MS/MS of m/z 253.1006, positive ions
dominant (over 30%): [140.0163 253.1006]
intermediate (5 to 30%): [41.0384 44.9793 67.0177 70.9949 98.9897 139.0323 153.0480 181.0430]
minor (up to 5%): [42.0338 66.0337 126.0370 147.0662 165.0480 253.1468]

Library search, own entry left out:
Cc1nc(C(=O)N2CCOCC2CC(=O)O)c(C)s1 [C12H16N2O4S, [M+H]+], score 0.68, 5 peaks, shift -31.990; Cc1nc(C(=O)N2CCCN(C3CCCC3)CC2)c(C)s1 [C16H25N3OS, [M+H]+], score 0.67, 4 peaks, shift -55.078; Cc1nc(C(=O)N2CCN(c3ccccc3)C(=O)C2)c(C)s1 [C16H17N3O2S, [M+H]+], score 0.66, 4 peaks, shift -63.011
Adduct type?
[M+H]+
What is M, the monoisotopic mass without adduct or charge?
252.0932
Which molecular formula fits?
C12H16N2O2S
Identify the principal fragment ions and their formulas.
181.0430 C8H9N2OS+; 153.0480 C7H9N2S+; 140.0163 C6H6NOS+; 139.0323 C6H7N2S+; 67.0177 C4H3O+; 66.0337 C4H4N+; 42.0338 C2H4N+; 41.0384 C3H5+
Q: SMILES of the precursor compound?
Cc1nsc(C)c1C(=O)N(C1CC1)C1COC1
Which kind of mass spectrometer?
Orbitrap ID-X, MSn scans merged into one pseudo-MS2
Energy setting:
NCE 20/40/45/60 merged
